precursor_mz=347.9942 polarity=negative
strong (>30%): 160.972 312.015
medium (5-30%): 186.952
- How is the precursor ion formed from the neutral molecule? [M+Cl]-
- Formulas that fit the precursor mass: C9H9ClN7O2P (+1.3 ppm), C13H12FNO3S2 (+1.7 ppm), C15H8ClN3O3 (-2.0 ppm); 34 CHNOPSFCl formulas within 5 ppm
- Elemental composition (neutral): C13H12FNO3S2
- Equivalents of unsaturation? 8
- Inferred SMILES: Cc1ccc(F)cc1NC(=O)CS(=O)(=O)c1cccs1
- MS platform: Orbitrap ID-X
- Which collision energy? NCE 20%
